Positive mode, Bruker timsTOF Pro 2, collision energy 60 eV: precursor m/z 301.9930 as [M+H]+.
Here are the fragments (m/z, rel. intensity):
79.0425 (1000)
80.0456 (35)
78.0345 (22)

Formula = C13H8BrN3O
Smiles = n1c(-c2ccc(Br)cc2)noc1-c1ccncc1
